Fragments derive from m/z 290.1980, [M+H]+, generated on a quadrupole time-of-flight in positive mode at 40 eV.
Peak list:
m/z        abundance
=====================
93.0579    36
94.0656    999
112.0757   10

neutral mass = 289.1903
candidate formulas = C15H23N5O (+1.6 ppm), C12H24FN5O2 (-2.4 ppm), C14H27NO5 (+6.2 ppm); 7 CHNOPSFCl formulas within 10 ppm
formula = C15H23N5O
precursor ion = C15H24N5O+
fragments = 94.0656 C6H8N+, 93.0579 C6H7N+
smiles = Cn1cccc1CN1CCCC(O)(Cc2nncn2C)C1
